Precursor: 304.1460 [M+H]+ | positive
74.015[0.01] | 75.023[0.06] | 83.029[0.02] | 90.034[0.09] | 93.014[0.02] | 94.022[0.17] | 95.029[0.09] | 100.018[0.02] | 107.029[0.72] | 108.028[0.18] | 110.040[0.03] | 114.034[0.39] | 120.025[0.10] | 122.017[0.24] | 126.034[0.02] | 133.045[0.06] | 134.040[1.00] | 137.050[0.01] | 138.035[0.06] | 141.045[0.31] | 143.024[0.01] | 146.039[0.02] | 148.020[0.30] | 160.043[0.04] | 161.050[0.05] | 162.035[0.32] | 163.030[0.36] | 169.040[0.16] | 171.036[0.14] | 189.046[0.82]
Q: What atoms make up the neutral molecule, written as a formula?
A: C16H18FN3O2
Q: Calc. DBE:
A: 9
Q: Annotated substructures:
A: amide, benzene ring, pyrazole, aryl fluoride
Q: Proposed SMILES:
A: O1CCC(CCNC(=O)c2c(F)cccc2-n2cccn2)C1
Q: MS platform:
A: Bruker timsTOF Pro 2
Q: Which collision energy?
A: 60 eV
Q: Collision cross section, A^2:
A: 163.5
